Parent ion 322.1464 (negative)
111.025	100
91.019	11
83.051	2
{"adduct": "[M-H]-", "neutral_mass": "323.1533", "formula": "C17H22FNO4", "groups": "carboxylic acid; amide; benzene ring; piperidine; aryl fluoride", "smiles": "CC(CC(=O)O)CC(=O)N1CCC(Oc2ccc(F)cc2)CC1", "instrument": "Bruker timsTOF Pro 2", "collision_energy": "60 eV", "ccs": "180.2"}
